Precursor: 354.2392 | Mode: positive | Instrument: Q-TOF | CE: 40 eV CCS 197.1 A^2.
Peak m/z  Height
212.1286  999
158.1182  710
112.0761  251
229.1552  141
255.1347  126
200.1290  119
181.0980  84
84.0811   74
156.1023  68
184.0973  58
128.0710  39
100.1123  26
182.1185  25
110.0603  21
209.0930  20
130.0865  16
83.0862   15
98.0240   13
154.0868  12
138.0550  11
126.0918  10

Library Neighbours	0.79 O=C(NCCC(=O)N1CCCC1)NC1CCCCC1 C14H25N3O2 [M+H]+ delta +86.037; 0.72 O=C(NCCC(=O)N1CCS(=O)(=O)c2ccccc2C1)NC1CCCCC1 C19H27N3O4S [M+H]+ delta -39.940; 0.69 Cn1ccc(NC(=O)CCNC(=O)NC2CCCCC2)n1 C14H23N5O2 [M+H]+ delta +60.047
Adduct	[M+H]+
Candidate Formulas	C11H31N9O2S (-0.6 ppm), C18H31N3O4 (+1.3 ppm), C13H32ClN7O2 (+3.7 ppm), C18H34ClF2NO (+6.3 ppm); 24 CHNOPSFCl formulas within 10 ppm
Formula	C18H31N3O4
Precursor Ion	C18H32N3O4+
Fragments	212.1286 C11H18NO3+, 158.1182 C8H16NO2+, 112.0761 C6H10NO+
Diagnostic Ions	84.0811 = tetrahydropyridinium (piperidine type)
Rdbe	5
Smiles	C(=O)(NCCC(=O)N1CCC(C(=O)OCC)CC1)NC1CCCCC1
Name	ethyl 1-{3-[(cyclohexylcarbamoyl)amino]propanoyl}piperidine-4-carboxylate
